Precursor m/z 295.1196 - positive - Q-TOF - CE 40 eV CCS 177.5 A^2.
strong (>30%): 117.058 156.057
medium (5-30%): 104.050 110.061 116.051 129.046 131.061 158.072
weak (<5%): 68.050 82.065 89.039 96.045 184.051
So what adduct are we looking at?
[M+H]+
Parent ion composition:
C16H15N4O2+
Main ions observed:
158.072 C9H8N3+; 156.057 C9H6N3+; 117.058 C8H7N+; 116.051 C8H6N+; 110.061 C6H8NO+
Assign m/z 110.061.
C6H8NO+
Suggest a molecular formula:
C16H14N4O2
Proposed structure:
Cc1noc(C)c1Cc1nc(-c2ccc3cc[nH]c3c2)no1
